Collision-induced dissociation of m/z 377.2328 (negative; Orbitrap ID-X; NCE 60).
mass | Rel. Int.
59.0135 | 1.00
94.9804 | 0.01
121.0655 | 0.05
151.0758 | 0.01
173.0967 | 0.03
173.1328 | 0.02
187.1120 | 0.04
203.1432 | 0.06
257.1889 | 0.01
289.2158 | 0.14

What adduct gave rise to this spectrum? [M-H]-
How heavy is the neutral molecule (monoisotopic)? 378.2406
Based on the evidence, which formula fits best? C22H34O5
Neutral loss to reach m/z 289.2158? C3H4O3
Equivalents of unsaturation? 6
Assigned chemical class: Prenol lipids / Diterpenoids
Which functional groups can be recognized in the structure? carboxylic acid, ester, ketone
Predicted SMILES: CC(=O)OCC1=CC(=O)CC2C1(C)CCC(C)C2(C)CCC(C)CC(=O)O
